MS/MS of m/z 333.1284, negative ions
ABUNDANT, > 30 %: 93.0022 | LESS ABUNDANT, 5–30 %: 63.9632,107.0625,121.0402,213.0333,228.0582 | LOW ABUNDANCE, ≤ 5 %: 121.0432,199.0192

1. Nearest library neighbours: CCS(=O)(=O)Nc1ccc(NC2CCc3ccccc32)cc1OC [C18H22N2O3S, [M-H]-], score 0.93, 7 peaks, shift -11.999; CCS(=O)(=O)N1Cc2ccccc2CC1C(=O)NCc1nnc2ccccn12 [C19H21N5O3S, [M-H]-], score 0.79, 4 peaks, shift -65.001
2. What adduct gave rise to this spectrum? [M-H]-
3. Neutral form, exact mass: 334.1351
4. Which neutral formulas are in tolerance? C17H22N2O3S (+1.7 ppm), C15H24F2N2S2 (+2.3 ppm), C15H27O4PS (-3.3 ppm), C14H26ClF3OS (+3.5 ppm), C10H23FN2O9 (-9.2 ppm); 62 CHNOPSFCl formulas within 10 ppm
5. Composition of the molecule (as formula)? C17H22N2O3S
6. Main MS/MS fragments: 213.0333 C8H9N2O3S-; 107.0625 C6H7N2-; 93.0022 C2H5O2S-; 63.9632 O2S-
7. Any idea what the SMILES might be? CCS(=O)(=O)Nc1ccc(NC(C)c2ccccc2)cc1OC
8. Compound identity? N-{2-methoxy-4-[(1-phenylethyl)amino]phenyl}ethane-1-sulfonamide
9. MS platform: Bruker timsTOF Pro 2
10. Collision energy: 40 eV
11. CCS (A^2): 184.5
